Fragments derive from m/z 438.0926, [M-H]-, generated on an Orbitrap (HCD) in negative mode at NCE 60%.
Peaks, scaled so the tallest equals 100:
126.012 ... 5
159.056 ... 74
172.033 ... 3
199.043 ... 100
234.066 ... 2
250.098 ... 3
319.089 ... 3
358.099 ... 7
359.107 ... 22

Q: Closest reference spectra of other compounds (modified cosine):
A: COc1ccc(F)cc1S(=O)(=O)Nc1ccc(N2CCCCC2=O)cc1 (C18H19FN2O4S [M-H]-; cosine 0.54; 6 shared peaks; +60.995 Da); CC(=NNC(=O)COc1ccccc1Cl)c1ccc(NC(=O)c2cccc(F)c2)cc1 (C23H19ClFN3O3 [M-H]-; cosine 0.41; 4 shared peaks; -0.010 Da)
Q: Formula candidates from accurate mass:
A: C17H16ClF6N5 (+0.1 ppm), C15H28Cl2FNO6S (+0.1 ppm), C22H18FN3O4S (-0.7 ppm), C16H19FN7O3PS (+1.6 ppm), C25H17N3O3S (+1.9 ppm); 134 CHNOPSFCl formulas within 5 ppm
Q: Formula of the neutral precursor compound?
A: C22H18FN3O4S
Q: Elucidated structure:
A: COc1ccc(S(=O)(=O)Nc2ccc(-n3c(C)nc4ccccc4c3=O)cc2)cc1F
